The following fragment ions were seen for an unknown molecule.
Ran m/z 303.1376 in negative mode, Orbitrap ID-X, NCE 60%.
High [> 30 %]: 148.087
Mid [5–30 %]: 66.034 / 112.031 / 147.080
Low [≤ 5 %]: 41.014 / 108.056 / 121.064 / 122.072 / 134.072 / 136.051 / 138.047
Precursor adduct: [M-H]-. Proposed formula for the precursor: C14H16FN6O-. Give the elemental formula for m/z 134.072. C7H8N3-. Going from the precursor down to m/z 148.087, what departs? C6H6FN3O. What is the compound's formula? C14H17FN6O. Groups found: aniline nitrogen; pyrimidine; aryl fluoride. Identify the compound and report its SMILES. C1CC(CNc2ncc(F)cn2)OC1c1nc(C2CC2)n[nH]1.
